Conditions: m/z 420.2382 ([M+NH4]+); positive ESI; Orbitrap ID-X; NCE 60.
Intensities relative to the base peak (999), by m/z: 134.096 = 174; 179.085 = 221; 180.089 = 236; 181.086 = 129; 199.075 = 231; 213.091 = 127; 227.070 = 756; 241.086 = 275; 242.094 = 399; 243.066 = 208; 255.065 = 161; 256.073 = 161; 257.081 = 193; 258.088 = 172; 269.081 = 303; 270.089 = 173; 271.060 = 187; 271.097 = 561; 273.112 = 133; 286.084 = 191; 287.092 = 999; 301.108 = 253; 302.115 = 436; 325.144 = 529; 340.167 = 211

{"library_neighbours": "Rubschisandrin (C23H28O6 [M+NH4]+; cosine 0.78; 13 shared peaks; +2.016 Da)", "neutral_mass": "402.2042", "formula": "C23H30O6", "class": "Hydrolyzable tannins", "np_class": "Shikimates and Phenylpropanoids / Lignans", "groups": "phenol; methoxy; benzene ring", "smiles": "COc1cc2c(c(O)c1OC)-c1c(cc(OC)c(OC)c1OC)CC(C)C(C)C2", "name": "Schisanhenol"}
